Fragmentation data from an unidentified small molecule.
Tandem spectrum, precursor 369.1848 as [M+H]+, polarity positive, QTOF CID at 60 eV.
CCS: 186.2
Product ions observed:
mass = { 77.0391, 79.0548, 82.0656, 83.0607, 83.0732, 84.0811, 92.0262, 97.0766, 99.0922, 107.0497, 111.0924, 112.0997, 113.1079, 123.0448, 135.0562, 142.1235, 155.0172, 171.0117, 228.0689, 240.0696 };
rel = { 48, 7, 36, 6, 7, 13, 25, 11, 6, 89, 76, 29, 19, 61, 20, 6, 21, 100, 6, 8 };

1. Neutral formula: C18H28N2O4S
2. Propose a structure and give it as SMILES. COc1ccc(S(=O)(=O)N2CCCN(CCC3(O)CCC3)CC2)cc1
